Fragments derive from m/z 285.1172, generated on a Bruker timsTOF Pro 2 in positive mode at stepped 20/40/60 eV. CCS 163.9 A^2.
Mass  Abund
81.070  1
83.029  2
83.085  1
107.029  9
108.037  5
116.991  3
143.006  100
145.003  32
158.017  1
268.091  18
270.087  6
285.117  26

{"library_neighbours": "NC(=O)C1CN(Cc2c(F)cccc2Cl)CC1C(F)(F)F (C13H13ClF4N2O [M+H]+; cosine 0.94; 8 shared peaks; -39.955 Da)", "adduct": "[M+H]+", "formula": "C14H18ClFN2O", "groups": "amide; secondary amine; benzene ring; aryl fluoride; aryl chloride", "smiles": "NC(=O)C1CCCCC1NCc1ccc(Cl)cc1F"}
